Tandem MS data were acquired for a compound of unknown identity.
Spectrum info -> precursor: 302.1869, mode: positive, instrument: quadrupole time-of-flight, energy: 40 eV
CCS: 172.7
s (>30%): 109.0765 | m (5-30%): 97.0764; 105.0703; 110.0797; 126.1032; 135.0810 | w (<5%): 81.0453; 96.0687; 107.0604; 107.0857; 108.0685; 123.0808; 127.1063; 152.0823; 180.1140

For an [M+H]+ ion, the uncharged species has mass 302.1869 - 1.0073 = 301.1796 Da.
10 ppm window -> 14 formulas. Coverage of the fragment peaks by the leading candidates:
C10H23N9S -0.3 ppm, 95%
C14H24FN3O3 -1.8 ppm, 95%
C17H23N3O2 +2.0 ppm, 95%
C12H24ClN7 +4.8 ppm, 95%
Tie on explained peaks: C17H23N3O2 vs C10H23N9S. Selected C17H23N3O2 at +2.0 ppm, RDBE 8.
Peak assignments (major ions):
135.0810 C9H11O+, loss of C8H13N3O
126.1032 C6H12N3+, loss of C11H12O2
109.0765 C6H9N2+, loss of C11H15NO2
105.0703 C8H9+, loss of C9H15N3O2
97.0764 C5H9N2+, loss of C12H15NO2
96.0687 C5H8N2+, loss of C12H16NO2
Candidate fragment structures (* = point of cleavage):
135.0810 *COc1ccc(C)c(C)c1
126.1032 *NCCc1nccn1C
109.0765 *CCc1nccn1C
105.0703 *c1ccc(C)c(C)c1
All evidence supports C17H23N3O2 with the connectivity Cc1ccc(OCCC(=O)NCCc2nccn2C)cc1C.
